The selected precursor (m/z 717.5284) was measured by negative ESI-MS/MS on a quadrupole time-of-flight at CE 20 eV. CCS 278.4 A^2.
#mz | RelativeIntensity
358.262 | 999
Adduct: [2M-H]-
Formula: C20H33N5O
Precursor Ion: C40H65N10O2-
